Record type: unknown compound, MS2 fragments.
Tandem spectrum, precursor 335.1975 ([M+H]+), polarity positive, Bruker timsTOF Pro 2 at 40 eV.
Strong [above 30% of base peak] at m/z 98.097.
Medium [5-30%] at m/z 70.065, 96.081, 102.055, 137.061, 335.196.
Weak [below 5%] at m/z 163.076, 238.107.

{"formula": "C18H26N2O4", "groups": "amide; methoxy; tertiary amine; benzene ring; piperidine", "smiles": "COc1ccc2c(c1)OCCN(C(=O)COC1CCN(C)CC1)C2"}
